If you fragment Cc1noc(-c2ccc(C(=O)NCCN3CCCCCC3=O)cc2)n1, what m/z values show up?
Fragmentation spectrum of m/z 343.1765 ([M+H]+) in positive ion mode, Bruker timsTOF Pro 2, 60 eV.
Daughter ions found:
m/e	Abund	ion
74.0165	27	C6H2+
75.0242	109	C6H3+
84.0693	47	C4H8N2+
84.0817	24	C5H10N+
90.0351	127	C6H4N+
95.0862	21	C7H11+
97.0767	53	C5H9N2+
98.0611	84	C5H8NO+
103.0189	573	C7H3O+
112.1129	119	C7H14N+
118.0298	40	C7H4NO+
130.0290	41	C8H4NO+
131.0616	24	C8H7N2+
132.0213	43
139.1238	307	C8H15N2+
140.1079	1000	C8H14NO+
147.0685	117
159.0561	334	C9H7N2O+
187.0511	284	C10H7N2O2+
230.0915	26
Ion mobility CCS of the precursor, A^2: 189.8
